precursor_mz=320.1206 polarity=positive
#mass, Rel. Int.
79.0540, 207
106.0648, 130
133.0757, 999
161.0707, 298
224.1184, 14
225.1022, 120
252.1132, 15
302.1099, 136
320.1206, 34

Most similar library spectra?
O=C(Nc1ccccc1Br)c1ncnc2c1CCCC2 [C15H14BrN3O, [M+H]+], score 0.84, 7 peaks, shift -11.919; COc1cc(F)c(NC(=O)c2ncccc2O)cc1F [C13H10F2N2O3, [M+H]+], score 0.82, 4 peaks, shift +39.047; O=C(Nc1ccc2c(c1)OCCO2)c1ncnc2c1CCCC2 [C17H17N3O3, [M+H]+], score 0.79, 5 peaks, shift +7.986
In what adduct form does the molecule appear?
[M+H]+
What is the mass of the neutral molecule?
319.1132
Candidate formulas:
C16H15F2N3O2 (+0.3 ppm), C13H19ClF5N (+2.2 ppm), C11H13N9O3 (-2.5 ppm), C11H16ClF2N7 (+3.0 ppm), C12H22N3O3PS (+4.3 ppm); 26 CHNOPSFCl formulas within 5 ppm
What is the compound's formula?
C16H15F2N3O2
What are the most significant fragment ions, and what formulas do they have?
302.1099 C16H14F2N3O+; 161.0707 C9H9N2O+; 133.0757 C8H9N2+; 79.0540 C6H7+
Structure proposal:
O=C(Nc1cccc(OC(F)F)c1)c1ncnc2c1CCCC2
Which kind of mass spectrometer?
Orbitrap ID-X
Collision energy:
45% (normalized)
